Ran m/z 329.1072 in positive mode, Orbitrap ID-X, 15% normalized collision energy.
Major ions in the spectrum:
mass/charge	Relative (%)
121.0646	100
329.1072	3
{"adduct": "[M+H]+", "formula": "C16H16N4O2S", "rdbe": "11", "smiles": "COc1ccc(Cn2cc(CNC(=O)c3cccs3)nn2)cc1"}
